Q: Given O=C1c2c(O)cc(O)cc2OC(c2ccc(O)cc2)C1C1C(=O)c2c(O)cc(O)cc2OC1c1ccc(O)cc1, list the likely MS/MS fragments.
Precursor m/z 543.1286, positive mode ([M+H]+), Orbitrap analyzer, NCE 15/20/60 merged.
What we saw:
strong (>30%): 153.0180 [C7H5O4+]
medium (5-30%): 417.0991 [C24H17O7+]
weak (<5%): 107.0488 [C7H7O+] 121.0283 [C7H5O2+] 199.0755 [C13H11O2+] 231.0656 [C13H11O4+] 391.1204 543.1328
